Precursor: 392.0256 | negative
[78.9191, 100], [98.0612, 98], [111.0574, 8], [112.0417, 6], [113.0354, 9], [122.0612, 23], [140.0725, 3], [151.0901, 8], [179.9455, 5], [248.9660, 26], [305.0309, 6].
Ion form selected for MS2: [M-H]-
Neutral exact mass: 393.0324
Determine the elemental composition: C16H16BrN3O4
Key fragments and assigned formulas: 140.0725 C7H10NO2-; 122.0612 C7H8NO-; 112.0417 C5H6NO2-; 98.0612 C5H8NO-; 78.9191 Br-
Precursor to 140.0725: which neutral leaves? C9H5BrN2O2
Degree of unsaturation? 10
Annotated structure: CC(NC(=O)C1(C(=O)O)CCC1)c1nc(-c2ccc(Br)cc2)no1
What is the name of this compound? 1-({1-[3-(4-bromophenyl)-1,2,4-oxadiazol-5-yl]ethyl}carbamoyl)cyclobutane-1-carboxylic acid
Which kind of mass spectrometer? Bruker timsTOF Pro 2
CE: 60 eV
CCS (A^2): 193.5
